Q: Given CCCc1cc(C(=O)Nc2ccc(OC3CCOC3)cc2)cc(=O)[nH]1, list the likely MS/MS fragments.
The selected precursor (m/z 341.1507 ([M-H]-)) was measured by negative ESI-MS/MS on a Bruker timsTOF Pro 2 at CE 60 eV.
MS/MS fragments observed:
# Big peaks (over 30%)
106.030	134.025
# Mid-size peaks (5 to 30%)
78.036
# Small peaks (up to 5%)
136.076
CCS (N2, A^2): 197.5
